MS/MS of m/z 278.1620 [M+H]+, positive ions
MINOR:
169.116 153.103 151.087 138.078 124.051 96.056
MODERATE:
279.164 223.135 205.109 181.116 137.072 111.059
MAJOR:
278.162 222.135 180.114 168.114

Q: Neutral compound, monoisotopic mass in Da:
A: 277.1539
Q: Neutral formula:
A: C13H19N5O2
Q: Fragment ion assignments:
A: 222.135 C10H16N5O+, 180.114 C9H14N3O+, 168.114 C8H14N3O+, 151.087 C8H11N2O+, 137.072 C7H9N2O+
Q: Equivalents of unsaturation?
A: 7
Q: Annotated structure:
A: CCc1nc(Cn2cc(NC(=O)C(C)(C)C)cn2)no1
Q: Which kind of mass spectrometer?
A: Bruker timsTOF Pro 2
Q: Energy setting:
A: 20/40/60 eV combined
Q: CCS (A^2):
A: 174.3
